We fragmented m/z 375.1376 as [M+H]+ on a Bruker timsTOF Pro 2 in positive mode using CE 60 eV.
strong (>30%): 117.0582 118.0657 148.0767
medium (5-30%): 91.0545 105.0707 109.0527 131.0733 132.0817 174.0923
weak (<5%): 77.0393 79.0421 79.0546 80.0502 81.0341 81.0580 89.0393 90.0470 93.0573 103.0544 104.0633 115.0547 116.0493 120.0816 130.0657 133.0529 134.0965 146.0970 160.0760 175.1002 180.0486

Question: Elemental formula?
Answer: C19H22N2O4S
Question: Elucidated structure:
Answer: CCOc1cccc(NS(=O)(=O)c2ccc3c(c2)CC(C)N3C(C)=O)c1
